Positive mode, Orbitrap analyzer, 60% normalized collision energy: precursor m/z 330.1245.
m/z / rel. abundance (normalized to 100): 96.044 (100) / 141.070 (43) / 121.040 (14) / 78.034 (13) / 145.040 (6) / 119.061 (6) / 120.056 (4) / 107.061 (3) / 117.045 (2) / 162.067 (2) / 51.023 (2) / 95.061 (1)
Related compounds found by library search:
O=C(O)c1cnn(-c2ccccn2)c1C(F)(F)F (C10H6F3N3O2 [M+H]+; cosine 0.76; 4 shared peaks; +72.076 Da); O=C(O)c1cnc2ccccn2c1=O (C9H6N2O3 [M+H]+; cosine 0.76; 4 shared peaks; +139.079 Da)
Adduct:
[M+H]+
Top-ranked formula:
C20H15N3O2
Which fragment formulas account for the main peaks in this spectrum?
145.040 C8H5N2O+, 141.070 C11H9+, 119.061 C7H7N2+, 78.034 C5H4N+
Q: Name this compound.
2-(NAPHTHALEN-1-YL)-N-[3-(PYRIDIN-2-YL)-1,2-OXAZOL-5-YL]ACETAMIDE
Q: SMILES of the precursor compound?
O=C(Cc1cccc2ccccc12)Nc1cc(-c2ccccn2)no1
